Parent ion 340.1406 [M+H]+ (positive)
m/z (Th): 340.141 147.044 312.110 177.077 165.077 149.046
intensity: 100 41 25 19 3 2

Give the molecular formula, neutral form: C17H17N5O3
Detected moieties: amide, ketone, benzene ring
Enter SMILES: c1cc(C(=O)NCc2nnc3c(OCC)nccn23)ccc1C(C)=O
Instrument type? Orbitrap ID-X
Collision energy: NCE 20%
